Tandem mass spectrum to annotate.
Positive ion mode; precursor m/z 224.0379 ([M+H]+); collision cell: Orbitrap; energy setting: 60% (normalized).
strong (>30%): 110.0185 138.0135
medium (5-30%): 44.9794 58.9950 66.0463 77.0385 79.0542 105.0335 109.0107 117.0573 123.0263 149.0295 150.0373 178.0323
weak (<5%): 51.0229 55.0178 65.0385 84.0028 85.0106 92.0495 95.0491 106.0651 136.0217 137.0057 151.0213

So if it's [M+H]+, the molecule itself is 224.0379 - 1.0073 = 223.0306 Da.
At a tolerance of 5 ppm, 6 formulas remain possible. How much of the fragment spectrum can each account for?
C10H9NO3S +1.4 ppm, 100%
C8H11F2NS2 +2.4 ppm, 40%
C10H7ClFN3 -2.8 ppm, 21%
C7H10FNO4S -3.7 ppm, 75%
C5H4F3N5O2 -4.9 ppm, 18%
Flag: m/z 150.0373 has no C7H10FNO4S-derived formula; C10H9NO3S gives C8H8NS+.
Taking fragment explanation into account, C10H9NO3S ranks highest (+1.4 ppm; RDBE 7).
Key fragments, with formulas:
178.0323 C9H8NOS+, loss of formic acid (or H2O + CO) (CH2O2)
150.0373 C8H8NS+, loss of C2H2O3
149.0295 C8H7NS+, loss of C2H3O3
Solution: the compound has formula C10H9NO3S and SMILES c1(-c2nc(CC(=O)O)sc2C)ccco1.
